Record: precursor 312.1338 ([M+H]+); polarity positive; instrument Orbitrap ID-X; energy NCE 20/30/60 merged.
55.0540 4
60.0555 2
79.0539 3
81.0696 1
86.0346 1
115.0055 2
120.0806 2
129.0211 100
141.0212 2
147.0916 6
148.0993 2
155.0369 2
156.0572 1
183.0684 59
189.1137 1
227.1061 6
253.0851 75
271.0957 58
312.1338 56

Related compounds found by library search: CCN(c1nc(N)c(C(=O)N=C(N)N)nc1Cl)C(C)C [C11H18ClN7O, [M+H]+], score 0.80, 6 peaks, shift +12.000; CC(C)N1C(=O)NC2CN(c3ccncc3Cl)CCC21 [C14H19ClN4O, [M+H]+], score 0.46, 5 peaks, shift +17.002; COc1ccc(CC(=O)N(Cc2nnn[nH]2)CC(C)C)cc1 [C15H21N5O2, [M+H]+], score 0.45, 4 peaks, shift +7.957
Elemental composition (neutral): C12H18ClN7O
Ion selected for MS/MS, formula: C12H19ClN7O+
Which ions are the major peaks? 271.0957 C9H14ClN7O+; 253.0851 C11H14ClN4O+; 227.1061 C10H16ClN4+; 55.0540 C4H7+
Count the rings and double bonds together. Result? 7
2D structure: n1c(N)c(C(=O)N=C(N)N)nc(Cl)c1N1CCCCCC1
What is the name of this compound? n,n-hexamethyleneamiloride
